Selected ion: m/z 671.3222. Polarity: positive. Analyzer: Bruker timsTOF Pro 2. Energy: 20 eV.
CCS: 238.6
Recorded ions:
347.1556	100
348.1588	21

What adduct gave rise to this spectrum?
[2M+Na]+
From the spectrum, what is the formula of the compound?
C14H23F3N2O3
